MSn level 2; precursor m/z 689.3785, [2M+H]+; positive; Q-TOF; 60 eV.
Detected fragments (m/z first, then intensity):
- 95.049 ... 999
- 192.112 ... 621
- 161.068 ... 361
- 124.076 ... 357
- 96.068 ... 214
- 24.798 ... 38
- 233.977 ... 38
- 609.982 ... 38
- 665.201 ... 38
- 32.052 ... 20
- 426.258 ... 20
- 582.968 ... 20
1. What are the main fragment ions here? 192.112 C10H14N3O+; 124.076 C7H10NO+; 96.068 C5H8N2+; 95.049 C6H7O+
2. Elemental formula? C18H24N4O3
3. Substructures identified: amide; lactam; furan; pyrazole
4. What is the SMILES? Cc1ccoc1CN(C)C(=O)C1CC(=O)N(C)C1c1cnn(C)c1C
